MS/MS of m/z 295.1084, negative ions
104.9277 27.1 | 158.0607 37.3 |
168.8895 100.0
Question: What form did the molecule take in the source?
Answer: [M-H]-
Question: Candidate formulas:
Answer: C15H18F2N2S (-0.7 ppm), C9H17F5N2O3 (-0.9 ppm), C17H16N2O3 (-1.4 ppm), C12H25ClN2S2 (+3.1 ppm), C10H16N8OS (-3.7 ppm); 18 CHNOPSFCl formulas within 5 ppm
Question: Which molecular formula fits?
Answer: C17H16N2O3
Question: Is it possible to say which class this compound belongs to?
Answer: Indolines
Question: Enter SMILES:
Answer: c1ccc2c(c1)C(=Cc1[nH]cc(C)c1CCC(=O)O)C(=O)N2
Question: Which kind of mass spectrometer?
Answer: Orbitrap ID-X
Question: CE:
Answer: NCE 60
